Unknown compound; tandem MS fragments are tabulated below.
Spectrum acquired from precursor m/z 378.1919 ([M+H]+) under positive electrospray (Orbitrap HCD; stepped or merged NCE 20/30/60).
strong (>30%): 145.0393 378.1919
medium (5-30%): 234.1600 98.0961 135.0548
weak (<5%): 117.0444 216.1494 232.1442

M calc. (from [M+H]+): 378.1919 - 1.0073 = 377.1846 Da
Against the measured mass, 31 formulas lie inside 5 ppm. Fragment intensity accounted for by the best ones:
C13H27N7O4S +0.3 ppm, 96%
C21H23N5O2 -1.5 ppm, 100%
C16H23F4N5O +2.0 ppm, 21%
C10H28FN7O5S -2.8 ppm, 91%
C18H24FN5O3 -4.5 ppm, 100%
Tie-break: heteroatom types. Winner C21H23N5O2 (-1.5 ppm, RDBE 13); runner-up C18H24FN5O3 needs more element kinds.
Explained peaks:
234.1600 C13H20N3O+, loss of C8H4N2O
145.0393 C8H5N2O+, loss of C13H19N3O
135.0548 C7H7N2O+, loss of C14H17N3O
98.0961 C6H12N+, loss of C15H12N4O2
Here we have 2-{[1-(1H-1,3-benzodiazole-5-carbonyl)piperidin-4-yl]methyl}-2H,3H,5H,6H,7H-cyclopenta[c]pyridazin-3-one, C21H23N5O2, whose SMILES is c12cc(C(=O)N3CCC(Cn4nc5c(cc4=O)CCC5)CC3)ccc1nc[nH]2.
